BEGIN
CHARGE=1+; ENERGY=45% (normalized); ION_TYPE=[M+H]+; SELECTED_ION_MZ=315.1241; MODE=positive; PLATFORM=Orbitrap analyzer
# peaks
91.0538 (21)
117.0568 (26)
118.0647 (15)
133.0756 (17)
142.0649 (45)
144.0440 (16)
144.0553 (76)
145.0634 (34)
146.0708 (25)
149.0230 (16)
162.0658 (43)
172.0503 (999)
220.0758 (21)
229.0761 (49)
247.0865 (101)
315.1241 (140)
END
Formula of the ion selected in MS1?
C19H15N4O+
Label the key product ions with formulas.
247.0865 C16H11N2O+, 229.0761 C16H9N2+, 172.0503 C9H6N3O+, 144.0553 C8H6N3+, 142.0649 C10H8N+
Which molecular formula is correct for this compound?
C19H14N4O
What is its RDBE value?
15
Translate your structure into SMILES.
c1ccnn1-c1ccc(C(=O)Nc2ccc3ccccc3c2)cn1
Assigned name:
N-(2-naphthyl)-6-(1H-pyrazol-1-yl)nicotinamide
